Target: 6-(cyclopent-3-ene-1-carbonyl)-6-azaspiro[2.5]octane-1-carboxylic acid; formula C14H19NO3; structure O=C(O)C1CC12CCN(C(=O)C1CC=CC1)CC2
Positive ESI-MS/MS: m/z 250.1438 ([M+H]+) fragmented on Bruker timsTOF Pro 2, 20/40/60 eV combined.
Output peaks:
250.144(88) [C14H20NO3+]
232.133(43) [C14H18NO2+]
204.138(6) [C13H18NO+]
182.082(3) [C9H12NO3+]
156.103(57) [C8H14NO2+]
138.092(100) [C8H12NO+]
136.077(6) [C8H10NO+]
121.066(5) [C8H9O+]
110.097(10) [C7H12N+]
109.065(11) [C7H9O+]
95.050(5) [C6H7O+]
93.070(11) [C7H9+]
91.055(14) [C7H7+]
81.070(7) [C6H9+]
79.055(6) [C6H7+]
77.039(15) [C6H5+]
Collision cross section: 157.4
